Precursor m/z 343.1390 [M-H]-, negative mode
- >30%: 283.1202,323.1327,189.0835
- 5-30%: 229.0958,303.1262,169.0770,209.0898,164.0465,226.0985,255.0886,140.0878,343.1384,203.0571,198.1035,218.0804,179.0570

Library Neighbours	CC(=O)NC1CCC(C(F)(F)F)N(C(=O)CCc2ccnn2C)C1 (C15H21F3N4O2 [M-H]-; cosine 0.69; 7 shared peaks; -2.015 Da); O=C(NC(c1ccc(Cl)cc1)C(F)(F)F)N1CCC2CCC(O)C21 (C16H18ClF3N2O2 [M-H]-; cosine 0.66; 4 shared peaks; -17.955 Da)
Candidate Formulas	C10H25FN6O2S2 (-0.5 ppm), C15H19F3N4O2 (+0.8 ppm), C13H30ClN2O2PS (+2.5 ppm), C13H18F6N4 (+7.9 ppm), C14H27Cl2FN2O2 (+8.5 ppm); 64 CHNOPSFCl formulas within 10 ppm
Formula	C15H19F3N4O2
Smiles	Cn1c(NC2CCCCC2CC(F)(F)F)c(C#N)c(=O)n(C)c1=O
Instrument	Bruker timsTOF Pro 2
Collision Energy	40 eV
Ccs	175.0
